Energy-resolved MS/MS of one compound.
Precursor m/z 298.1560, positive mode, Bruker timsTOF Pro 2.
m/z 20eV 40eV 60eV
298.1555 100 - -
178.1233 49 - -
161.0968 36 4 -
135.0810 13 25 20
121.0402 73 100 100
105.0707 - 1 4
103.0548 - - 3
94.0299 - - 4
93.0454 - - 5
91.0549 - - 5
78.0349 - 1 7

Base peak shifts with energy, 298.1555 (C17H20N3O2+) first, then 121.0402 (C6H5N2O+) at the top of the ramp.
- State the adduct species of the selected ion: [M+H]+
- Peak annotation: 178.1233 C11H16NO+; 161.0968 C11H13O+; 135.0810 C9H11O+; 121.0402 C6H5N2O+
- Give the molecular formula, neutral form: C17H19N3O2
- What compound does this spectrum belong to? 7-methoxy-N-(pyridin-3-yl)-2,3,4,5-tetrahydro-1H-2-benzazepine-2-carboxamide
- Elucidated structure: C1c2ccc(OC)cc2CCCN1C(=O)Nc1cccnc1
